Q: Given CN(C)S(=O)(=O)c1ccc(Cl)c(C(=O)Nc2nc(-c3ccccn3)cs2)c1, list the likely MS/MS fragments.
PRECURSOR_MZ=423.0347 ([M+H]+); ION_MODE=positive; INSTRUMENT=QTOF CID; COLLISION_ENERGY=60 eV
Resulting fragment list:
111.0001:20 126.9950:14 137.9872:10 138.9950:100 153.9820:11 154.9898:22 202.9567:16
